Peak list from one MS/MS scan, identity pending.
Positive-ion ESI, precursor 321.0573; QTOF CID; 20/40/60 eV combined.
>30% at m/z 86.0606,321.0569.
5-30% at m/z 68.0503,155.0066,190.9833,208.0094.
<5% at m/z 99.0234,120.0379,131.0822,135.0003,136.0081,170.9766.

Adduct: [M+H]+
Formula: C13H15Cl2FN2O2
Smiles: CC(NC(=O)C1CC(O)CN1)c1c(Cl)ccc(F)c1Cl
